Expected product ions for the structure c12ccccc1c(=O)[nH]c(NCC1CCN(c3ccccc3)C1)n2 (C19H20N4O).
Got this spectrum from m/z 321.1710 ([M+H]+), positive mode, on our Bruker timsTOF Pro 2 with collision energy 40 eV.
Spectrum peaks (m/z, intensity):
Intense [30-100%]: 106.066 [C7H8N+] 132.081 [C9H10N+] 147.056 [C8H7N2O+] 158.097 [C11H12N+] 160.113 [C11H14N+] 174.067 [C9H8N3O+] 228.113 [C13H14N3O+]
Moderate [5-30%]: 104.050 [C7H6N+] 118.066 [C8H8N+] 145.040 [C8H5N2O+] 170.118 200.082 [C11H10N3O+]
Collision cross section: 169.2
